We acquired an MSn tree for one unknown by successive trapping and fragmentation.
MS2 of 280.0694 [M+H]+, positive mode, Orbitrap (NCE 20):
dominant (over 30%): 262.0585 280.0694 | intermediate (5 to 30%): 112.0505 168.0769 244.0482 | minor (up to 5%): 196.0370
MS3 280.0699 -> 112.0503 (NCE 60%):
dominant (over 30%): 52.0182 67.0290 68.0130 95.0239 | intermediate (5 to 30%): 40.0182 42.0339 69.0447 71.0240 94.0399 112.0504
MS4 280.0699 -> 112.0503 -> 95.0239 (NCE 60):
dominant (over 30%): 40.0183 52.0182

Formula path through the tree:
C8H15N3O6P+ -(C4H9O5P)-> C4H6N3O+ -(H3N)-> C4H3N2O+
Q: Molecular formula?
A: C8H14N3O6P
Q: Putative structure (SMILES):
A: Nc1ccn(CC(CO)OCP(=O)(O)O)c(=O)n1
Q: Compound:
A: Cidofovir
